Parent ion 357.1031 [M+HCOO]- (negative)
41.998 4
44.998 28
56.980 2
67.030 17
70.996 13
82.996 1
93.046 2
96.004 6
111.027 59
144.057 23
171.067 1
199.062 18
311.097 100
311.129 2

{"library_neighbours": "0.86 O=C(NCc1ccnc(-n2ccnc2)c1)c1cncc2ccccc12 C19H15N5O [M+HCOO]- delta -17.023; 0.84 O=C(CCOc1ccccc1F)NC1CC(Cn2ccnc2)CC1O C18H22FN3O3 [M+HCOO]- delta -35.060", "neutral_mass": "312.1045", "formula": "C16H16N4OS", "smiles": "c1c(C(=O)NCc2ccc(-n3ccnc3)nc2)sc(C)c1C", "instrument": "Orbitrap ID-X, MSn scans merged into one pseudo-MS2", "collision_energy": "NCE 15/20/40/60 merged"}
